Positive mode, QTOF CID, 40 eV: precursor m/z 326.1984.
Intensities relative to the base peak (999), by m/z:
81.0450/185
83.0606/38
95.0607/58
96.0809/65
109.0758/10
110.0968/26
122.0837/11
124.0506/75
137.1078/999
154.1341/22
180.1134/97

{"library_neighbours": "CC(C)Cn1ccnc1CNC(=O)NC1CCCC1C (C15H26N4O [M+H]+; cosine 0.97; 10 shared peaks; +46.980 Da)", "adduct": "[M+H]+", "formula": "C18H23N5O", "fragments": "180.1134 C9H14N3O+, 137.1078 C8H13N2+, 81.0450 C4H5N2+", "smiles": "CC(C)Cn1ccnc1CNC(=O)NCCc1cccc(C#N)c1"}
